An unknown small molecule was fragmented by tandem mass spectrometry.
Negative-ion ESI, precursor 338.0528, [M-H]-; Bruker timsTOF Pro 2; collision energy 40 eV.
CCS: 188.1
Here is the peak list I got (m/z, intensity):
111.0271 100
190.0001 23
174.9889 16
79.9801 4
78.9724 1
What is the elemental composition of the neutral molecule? C15H17NO4S2
Which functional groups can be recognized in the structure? carboxylic acid; sulfonamide; benzene ring; thiophene
What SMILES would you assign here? Cc1cc(S(=O)(=O)NC(Cc2ccccc2)C(=O)O)c(C)s1
